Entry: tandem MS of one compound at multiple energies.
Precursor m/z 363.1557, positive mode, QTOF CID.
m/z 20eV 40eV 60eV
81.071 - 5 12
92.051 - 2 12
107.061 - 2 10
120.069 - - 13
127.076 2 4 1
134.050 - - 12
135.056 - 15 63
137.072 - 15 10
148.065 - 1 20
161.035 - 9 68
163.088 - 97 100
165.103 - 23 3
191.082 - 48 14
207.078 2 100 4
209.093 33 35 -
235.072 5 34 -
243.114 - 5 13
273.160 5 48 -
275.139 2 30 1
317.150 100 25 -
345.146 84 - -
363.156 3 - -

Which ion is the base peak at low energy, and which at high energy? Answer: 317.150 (C17H21N2O4+) and 163.088 (C9H11N2O+), respectively.
Q: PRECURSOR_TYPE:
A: [M+H]+
Q: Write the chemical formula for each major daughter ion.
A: 345.146 C18H21N2O5+, 317.150 C17H21N2O4+, 275.139 C15H19N2O3+, 273.160 C16H21N2O2+, 243.114 C14H15N2O2+, 235.072 C11H11N2O4+, 209.093 C10H13N2O3+, 207.078 C10H11N2O3+
Q: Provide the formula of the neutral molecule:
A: C18H22N2O6
Q: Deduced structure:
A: COc1cc(NC(=O)CC2(C(=O)O)CCCC2)ccc1N1CCOC1=O
Q: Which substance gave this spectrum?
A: 1-({[3-methoxy-4-(2-oxo-1,3-oxazolidin-3-yl)phenyl]carbamoyl}methyl)cyclopentane-1-carboxylic acid
